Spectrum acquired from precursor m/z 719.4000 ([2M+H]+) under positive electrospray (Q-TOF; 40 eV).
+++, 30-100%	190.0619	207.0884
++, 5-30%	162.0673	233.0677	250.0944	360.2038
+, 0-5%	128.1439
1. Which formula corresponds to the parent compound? C18H25N5O3
2. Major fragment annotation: 360.2038 C18H26N5O3+; 250.0944 C10H12N5O3+; 233.0677 C10H9N4O3+; 207.0884 C9H11N4O2+; 190.0619 C9H8N3O2+
3. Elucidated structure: Cc1nn(CC(=O)NC(=O)NC2CCCC(C)C2C)c(=O)c(C#N)c1C
